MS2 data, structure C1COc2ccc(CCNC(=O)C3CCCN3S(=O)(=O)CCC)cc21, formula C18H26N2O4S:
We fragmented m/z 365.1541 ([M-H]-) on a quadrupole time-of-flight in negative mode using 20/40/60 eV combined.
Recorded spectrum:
{"peaks": [[107.0172, 57, "C3H7O2S-"], [259.1412, 17], [259.1456, 100, "C15H19N2O2-"], [259.1516, 29], [365.1492, 11]]}
CCS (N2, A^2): 185.2
